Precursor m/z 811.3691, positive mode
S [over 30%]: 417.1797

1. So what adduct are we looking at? [2M+Na]+
2. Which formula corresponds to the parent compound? C23H26N2O4
3. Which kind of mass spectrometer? Bruker timsTOF Pro 2
4. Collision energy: 40 eV
5. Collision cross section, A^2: 280.1
